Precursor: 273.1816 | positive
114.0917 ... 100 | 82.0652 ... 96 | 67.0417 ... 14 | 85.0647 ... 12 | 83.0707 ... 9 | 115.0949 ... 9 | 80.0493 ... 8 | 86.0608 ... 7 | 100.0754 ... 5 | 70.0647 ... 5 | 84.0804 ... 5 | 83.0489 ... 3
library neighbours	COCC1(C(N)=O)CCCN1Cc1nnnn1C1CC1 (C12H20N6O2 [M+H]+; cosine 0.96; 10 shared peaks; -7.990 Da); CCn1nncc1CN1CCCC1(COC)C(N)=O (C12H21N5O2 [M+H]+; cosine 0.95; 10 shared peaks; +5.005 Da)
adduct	[M+H]+
formula	C13H24N2O4
fragments	114.0917 C6H12NO+; 85.0647 C5H9O+; 82.0652 C5H8N+; 80.0493 C5H6N+; 67.0417 C4H5N+
diagnostic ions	70.0647 = pyrrolinium (proline/pyrrolidine immonium)
smiles	CNC(=O)C1(COC)CCCN1C(=O)CC(C)(C)O
name	1-(3-hydroxy-3-methylbutanoyl)-2-(methoxymethyl)-N-methylpyrrolidine-2-carboxamide
instrument	Bruker timsTOF Pro 2
collision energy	60 eV
ccs	158.4
